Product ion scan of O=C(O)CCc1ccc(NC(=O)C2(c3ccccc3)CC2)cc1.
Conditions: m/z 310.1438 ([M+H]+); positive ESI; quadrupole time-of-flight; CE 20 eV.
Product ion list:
m/z 117.071/12 145.066/7 172.076/12 192.067/6 250.123/100 282.149/10 292.133/12 310.144/70
